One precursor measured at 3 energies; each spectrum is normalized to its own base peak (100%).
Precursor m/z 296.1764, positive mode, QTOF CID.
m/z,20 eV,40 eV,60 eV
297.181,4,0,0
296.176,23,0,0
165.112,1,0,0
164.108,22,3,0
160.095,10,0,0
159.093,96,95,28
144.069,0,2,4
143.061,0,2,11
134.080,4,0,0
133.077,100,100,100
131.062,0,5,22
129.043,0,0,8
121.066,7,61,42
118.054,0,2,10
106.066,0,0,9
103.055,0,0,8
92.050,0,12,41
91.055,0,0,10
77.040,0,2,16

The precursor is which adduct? [M+H]+. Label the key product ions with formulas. 164.108 C10H14NO+; 159.093 C10H11N2+; 143.061 C9H7N2+; 133.077 C8H9N2+; 131.062 C8H7N2+; 121.066 C8H9O+; 77.040 C6H5+. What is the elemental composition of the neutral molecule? C18H21N3O. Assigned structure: CC(NCc1cccc(CO)c1)c1nc2ccccc2n1C.
